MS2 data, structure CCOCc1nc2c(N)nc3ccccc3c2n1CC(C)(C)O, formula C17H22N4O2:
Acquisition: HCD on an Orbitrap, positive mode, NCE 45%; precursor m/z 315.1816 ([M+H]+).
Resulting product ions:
[
mass=315.1821;height=15
mass=269.1400;height=13
mass=254.1162;height=3
mass=253.1088;height=2
mass=251.1295;height=87
mass=239.1303;height=2
mass=236.1060;height=14
mass=235.0988;height=2
mass=209.0822;height=2
mass=197.0824;height=100
]
